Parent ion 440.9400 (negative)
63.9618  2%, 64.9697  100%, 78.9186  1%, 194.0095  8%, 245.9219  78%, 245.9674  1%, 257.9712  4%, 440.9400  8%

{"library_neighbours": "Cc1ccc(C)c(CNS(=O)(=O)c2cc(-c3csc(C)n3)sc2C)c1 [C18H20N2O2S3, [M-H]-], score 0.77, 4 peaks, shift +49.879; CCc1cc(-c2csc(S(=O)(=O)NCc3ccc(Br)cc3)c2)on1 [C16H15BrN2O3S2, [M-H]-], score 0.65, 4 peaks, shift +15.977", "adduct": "[M-H]-", "formula": "C16H15BrN2O2S3", "fragments": "257.9712 C9H8NO2S3-; 245.9219 C7H5BrNO2S-; 194.0095 C9H8NS2-; 64.9697 HO2S-", "groups": "sulfonamide, benzene ring, thiophene, thiazole, aryl bromide", "smiles": "Cc1nc(-c2cc(S(=O)(=O)NCc3ccc(Br)cc3)c(C)s2)cs1", "instrument": "Orbitrap ID-X", "collision_energy": "NCE 30"}
